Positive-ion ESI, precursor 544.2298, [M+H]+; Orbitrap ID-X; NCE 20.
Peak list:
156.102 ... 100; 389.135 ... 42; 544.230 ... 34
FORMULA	C28H31F6NO3
PRECURSOR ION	C28H32F6NO3+
FRAGMENTS	156.102 C8H14NO2+
GROUPS	carboxylic acid, tertiary amine, benzene ring, piperidine, pyrrolidine, trifluoromethyl
NAME	Autotaxin modulator 1
SMILES	CC(c1ccc2ccc(OC3CCC(C(F)(F)F)CC3)c(C(F)(F)F)c2c1)N1C2CCC1CC(C(=O)O)C2
